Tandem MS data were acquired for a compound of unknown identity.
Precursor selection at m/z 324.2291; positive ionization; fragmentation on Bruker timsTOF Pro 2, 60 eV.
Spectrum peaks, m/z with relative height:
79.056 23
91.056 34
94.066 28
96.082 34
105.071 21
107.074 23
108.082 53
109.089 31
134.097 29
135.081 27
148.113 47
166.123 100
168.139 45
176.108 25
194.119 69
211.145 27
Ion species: [M+H]+
Neutral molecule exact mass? 323.2209
Formula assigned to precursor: C17H30N3O3+
Base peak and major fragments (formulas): 194.119 C11H16NO2+, 168.139 C10H18NO+, 166.123 C10H16NO+, 148.113 C10H14N+, 109.089 C7H11N+, 108.082 C7H10N+, 96.082 C6H10N+, 91.056 C7H7+
Peak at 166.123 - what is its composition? C10H16NO+
Q: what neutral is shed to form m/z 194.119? C6H14N2O
Formula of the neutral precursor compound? C17H29N3O3
Equivalents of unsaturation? 5
Functional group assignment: amide; tertiary amine; piperidine
Structure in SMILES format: C1CCCN(C(=O)CN2CCC(C3OCCC3C(N)=O)CC2)C1
Name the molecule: (2R,3S)-2-{1-[2-oxo-2-(piperidin-1-yl)ethyl]piperidin-4-yl}oxolane-3-carboxamide
